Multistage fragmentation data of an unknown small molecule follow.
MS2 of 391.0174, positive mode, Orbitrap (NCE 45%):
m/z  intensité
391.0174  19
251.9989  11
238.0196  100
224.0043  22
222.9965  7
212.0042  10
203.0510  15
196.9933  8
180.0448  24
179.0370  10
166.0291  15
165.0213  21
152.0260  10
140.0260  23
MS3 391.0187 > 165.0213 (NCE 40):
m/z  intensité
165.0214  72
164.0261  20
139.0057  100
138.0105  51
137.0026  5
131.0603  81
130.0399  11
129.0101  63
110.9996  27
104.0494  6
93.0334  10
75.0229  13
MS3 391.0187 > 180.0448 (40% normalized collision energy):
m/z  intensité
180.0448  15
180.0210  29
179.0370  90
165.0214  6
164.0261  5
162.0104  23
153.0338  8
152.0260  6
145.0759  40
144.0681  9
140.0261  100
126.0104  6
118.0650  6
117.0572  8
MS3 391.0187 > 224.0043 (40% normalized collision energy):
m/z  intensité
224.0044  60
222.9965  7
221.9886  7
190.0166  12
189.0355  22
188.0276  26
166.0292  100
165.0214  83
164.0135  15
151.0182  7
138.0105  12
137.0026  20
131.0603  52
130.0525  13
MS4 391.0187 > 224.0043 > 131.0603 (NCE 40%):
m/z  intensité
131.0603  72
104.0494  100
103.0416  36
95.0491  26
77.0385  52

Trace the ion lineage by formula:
C17H13Cl2N4OS+ -(C9H7ClN2OS)-> C8H6ClN2+
C17H13Cl2N4OS+ -(C8H6ClNO)-> C9H7ClN3S+ -(CClNS)-> C8H7N2+
{"adduct": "[M+H]+", "formula": "C17H12Cl2N4OS", "smiles": "O=C1CN2NC(=S)N(c3ccc(Cl)cc3)C2=CN1c1ccc(Cl)cc1"}
